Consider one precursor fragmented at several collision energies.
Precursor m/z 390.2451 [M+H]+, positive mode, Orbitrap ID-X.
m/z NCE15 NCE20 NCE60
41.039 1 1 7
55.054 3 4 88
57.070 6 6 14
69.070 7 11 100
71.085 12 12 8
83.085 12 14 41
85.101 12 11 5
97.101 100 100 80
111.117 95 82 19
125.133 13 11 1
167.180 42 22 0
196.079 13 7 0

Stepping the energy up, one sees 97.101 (C7H13+) lose its lead to 69.070 (C5H9+).
Q: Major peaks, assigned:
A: 196.079 C10H14NOS+, 167.180 C12H23+, 125.133 C9H17+, 111.117 C8H15+, 97.101 C7H13+, 85.101 C6H13+, 83.085 C6H11+, 71.085 C5H11+
Q: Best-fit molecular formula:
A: C23H35NO2S
Q: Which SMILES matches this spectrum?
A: CCC(CC)CC1(C(=O)Nc2ccccc2SC(=O)C(C)C)CCCCC1
Q: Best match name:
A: Dalcetrapib
